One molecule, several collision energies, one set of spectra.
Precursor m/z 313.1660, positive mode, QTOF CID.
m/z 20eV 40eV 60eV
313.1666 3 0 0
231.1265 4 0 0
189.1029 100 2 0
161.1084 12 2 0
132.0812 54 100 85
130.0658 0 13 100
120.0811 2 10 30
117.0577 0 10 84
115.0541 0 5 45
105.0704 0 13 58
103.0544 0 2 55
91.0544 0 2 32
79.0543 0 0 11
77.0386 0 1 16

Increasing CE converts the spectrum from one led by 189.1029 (C11H13N2O+) to one led by 130.0658 (C9H8N+).
1. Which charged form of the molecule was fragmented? [M+H]+
2. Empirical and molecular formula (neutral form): C17H20N4O2
3. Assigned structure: O=C1CN(Cc2noc(C3CCC3)n2)C(c2ccccc2)CN1
